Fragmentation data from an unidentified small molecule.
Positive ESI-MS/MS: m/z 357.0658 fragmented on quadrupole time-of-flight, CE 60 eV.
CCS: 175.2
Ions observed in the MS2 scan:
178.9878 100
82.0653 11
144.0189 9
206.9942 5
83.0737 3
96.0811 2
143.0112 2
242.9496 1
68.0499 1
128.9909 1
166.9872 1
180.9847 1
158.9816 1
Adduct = [M+H]+
Neutral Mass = 356.0573
Precursor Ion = C13H17ClF3N2O2S+
Fragments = 83.0737 C5H9N+; 82.0653 C5H8N+
Formula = C13H16ClF3N2O2S
Groups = secondary amine, sulfonamide, benzene ring, pyrrolidine, trifluoromethyl, aryl chloride
Smiles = CNCC1CCN(S(=O)(=O)c2cc(C(F)(F)F)ccc2Cl)C1
Name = ({1-[2-chloro-5-(trifluoromethyl)benzenesulfonyl]pyrrolidin-3-yl}methyl)(methyl)amine
